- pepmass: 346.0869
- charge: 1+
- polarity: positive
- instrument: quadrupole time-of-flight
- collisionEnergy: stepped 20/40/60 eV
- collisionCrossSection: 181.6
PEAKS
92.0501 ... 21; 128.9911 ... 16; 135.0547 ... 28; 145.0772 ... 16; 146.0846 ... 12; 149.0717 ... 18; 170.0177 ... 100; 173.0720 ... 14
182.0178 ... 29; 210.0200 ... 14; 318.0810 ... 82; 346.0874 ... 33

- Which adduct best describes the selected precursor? [M+H]+
- So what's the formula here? C16H13ClFN5O
- Write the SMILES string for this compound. Cc1ccnc(NC(=O)c2nnn(-c3ccc(Cl)cc3F)c2C)c1
